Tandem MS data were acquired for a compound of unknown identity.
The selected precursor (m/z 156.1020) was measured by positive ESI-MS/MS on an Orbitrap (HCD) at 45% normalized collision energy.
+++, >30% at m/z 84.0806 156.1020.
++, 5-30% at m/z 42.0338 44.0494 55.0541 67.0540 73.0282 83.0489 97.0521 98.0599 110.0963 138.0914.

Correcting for [M+H]+, the parent compound comes out at 156.1020 - 1.0073 = 155.0947 Da.
Formula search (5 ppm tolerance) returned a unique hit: C8H13NO2 [+0.6 ppm; RDBE 3].
Reading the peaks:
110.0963 C7H12N+, loss of CH2O2
98.0599 C5H8NO+, loss of C3H6O
84.0806 C5H10N+, loss of C3H4O2; tetrahydropyridinium (piperidine type)
44.0494 C2H6N+, loss of C6H8O2
42.0338 C2H4N+, loss of C6H10O2
Annotation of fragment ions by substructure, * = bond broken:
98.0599 *C1C2OC2C(*)N1C
What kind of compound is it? Oxazinanes / Morpholines
Family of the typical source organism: Solanaceae
What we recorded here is Scopine, with formula C8H13NO2 and SMILES CN1C2CC(O)CC1C1OC12.
